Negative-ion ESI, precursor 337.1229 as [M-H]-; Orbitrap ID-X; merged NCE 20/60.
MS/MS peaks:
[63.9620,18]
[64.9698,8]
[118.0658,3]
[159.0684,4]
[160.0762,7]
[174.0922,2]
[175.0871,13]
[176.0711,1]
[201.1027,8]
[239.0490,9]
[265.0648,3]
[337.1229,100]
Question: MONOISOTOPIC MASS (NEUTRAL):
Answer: 338.1300
Question: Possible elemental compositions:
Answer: C16H22N2O4S (+0.4 ppm), C9H22N8O2S2 (-1.6 ppm), C15H20FN4O2P (-1.8 ppm), C14H24FO6P (+2.1 ppm); 35 CHNOPSFCl formulas within 5 ppm
Question: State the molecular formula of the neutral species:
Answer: C16H22N2O4S
Question: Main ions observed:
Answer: 239.0490 C10H11N2O3S-, 160.0762 C10H10NO-, 159.0684 C10H9NO-, 64.9698 HO2S-, 63.9620 O2S-
Question: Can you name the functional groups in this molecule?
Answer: lactam, alcohol, sulfonamide, benzene ring
Question: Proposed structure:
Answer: O=C1CCCc2cc(S(=O)(=O)NC3CCC(O)CC3)ccc2N1
